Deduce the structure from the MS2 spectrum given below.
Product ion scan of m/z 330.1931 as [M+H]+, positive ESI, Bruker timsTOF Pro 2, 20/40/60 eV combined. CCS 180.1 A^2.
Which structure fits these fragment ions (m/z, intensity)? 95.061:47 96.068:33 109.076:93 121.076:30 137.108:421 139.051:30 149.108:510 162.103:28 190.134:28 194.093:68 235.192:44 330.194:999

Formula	C17H23N5O2
Smiles	Cc1nc2n(c1CN1CCN(C(=O)c3ccon3)CC1)CCCC2
